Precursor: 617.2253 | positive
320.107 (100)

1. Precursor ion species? [2M+Na]+
2. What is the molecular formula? C15H17F2NO3
3. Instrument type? Bruker timsTOF Pro 2
4. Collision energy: 20 eV
5. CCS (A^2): 236.1
